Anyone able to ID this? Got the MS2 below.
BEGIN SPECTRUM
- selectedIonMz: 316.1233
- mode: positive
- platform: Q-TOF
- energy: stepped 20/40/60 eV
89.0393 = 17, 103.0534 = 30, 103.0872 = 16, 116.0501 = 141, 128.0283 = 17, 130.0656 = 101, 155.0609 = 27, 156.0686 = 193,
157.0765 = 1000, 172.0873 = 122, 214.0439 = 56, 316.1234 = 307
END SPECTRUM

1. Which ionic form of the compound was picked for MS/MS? [M+H]+
2. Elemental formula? C15H17N5OS
3. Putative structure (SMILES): COCCc1nsc(NCc2ccccc2-c2ncc[nH]2)n1
